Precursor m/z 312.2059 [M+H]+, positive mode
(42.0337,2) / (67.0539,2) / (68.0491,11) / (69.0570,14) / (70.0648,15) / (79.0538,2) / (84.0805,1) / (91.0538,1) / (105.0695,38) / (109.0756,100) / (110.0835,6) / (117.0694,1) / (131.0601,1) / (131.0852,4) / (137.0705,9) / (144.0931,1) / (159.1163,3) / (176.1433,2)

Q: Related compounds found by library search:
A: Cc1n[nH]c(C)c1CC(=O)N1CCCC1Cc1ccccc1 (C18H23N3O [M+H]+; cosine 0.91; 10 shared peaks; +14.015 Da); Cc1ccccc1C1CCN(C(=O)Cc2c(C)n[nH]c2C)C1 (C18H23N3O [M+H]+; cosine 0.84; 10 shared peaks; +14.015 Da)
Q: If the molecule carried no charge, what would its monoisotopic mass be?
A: 311.1998
Q: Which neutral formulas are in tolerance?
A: C11H29N5O3S (-1.6 ppm), C9H23F2N9O (-2.4 ppm), C19H25N3O (-3.7 ppm); 8 CHNOPSFCl formulas within 5 ppm
Q: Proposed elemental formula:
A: C19H25N3O
Q: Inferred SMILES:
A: Cc1ccccc1CC1CCCN1C(=O)Cc1c(C)n[nH]c1C
Q: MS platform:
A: Orbitrap ID-X
Q: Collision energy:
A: NCE 60%
